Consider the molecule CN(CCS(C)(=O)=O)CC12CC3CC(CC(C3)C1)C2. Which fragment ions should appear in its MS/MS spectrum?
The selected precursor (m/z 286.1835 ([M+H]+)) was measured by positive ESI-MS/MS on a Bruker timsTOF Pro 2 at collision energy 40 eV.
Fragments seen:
67.055 4
77.039 4
79.055 9 [C6H7+]
81.070 17 [C6H9+]
91.054 5
93.070 31 [C7H9+]
95.086 3 [C7H11+]
107.086 23 [C8H11+]
121.102 13 [C9H13+]
149.133 100 [C11H17+]
192.176 5 [C13H22N+]
286.184 11 [C15H28NO2S+]
